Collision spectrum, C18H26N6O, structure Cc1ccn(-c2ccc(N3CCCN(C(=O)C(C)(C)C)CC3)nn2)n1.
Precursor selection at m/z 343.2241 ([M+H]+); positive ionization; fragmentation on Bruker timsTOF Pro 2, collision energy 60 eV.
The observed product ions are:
**Tall (30-100%)** 83.060 [C4H7N2+], 188.094 [C9H10N5+], 202.109 [C10H12N5+], 216.125 [C11H14N5+]
**Medium (5-30%)** 79.029 [C4H3N2+], 106.041 [C5H4N3+], 120.056 [C6H6N3+], 132.069 [C8H8N2+], 134.072 [C7H8N3+], 147.068 [C7H7N4+], 161.083 [C8H9N4+], 175.098 [C9H11N4+]
CCS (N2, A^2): 182.1
